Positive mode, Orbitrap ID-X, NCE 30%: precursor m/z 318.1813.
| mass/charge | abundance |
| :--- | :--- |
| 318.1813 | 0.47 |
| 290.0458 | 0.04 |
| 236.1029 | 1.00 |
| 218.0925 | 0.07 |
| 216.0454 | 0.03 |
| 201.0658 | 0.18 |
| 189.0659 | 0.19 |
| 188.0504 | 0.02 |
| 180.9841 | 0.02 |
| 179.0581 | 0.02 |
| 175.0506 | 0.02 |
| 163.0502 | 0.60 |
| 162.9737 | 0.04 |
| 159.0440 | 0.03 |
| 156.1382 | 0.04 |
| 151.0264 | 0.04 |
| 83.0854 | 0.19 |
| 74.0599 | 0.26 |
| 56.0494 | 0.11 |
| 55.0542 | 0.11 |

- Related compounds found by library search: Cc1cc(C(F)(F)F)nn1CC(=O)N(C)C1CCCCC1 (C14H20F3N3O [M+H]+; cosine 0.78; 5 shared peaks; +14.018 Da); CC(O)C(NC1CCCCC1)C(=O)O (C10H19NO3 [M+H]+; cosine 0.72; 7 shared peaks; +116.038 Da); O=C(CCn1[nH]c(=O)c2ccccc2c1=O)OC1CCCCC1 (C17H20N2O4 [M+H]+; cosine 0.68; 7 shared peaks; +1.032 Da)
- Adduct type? [M+H]+
- What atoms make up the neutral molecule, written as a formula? C17H23N3O3
- Which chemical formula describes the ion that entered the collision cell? C17H24N3O3+
- 2D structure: OC(CNC1CCCCC1)COc1ccc(-c2nnco2)cc1
- State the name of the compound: 1-(cyclohexylamino)-3-[4-(1,3,4-oxadiazol-2-yl)phenoxy]propan-2-ol
